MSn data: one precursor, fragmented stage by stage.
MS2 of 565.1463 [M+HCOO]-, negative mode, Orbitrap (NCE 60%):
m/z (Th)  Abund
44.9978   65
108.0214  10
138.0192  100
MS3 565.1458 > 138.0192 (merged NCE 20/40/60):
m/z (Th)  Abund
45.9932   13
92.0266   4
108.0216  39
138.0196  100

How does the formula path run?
C28H25N2O11- -(C22H21NO8)-> C6H4NO3-
formula: C27H24N2O9
class: Organoheterocyclic compounds / Benzodioxoles
smiles: O=C(Oc1ccc([N+](=O)[O-])cc1)N1CCC(C(O)(c2ccc3c(c2)OCO3)c2ccc3c(c2)OCO3)CC1
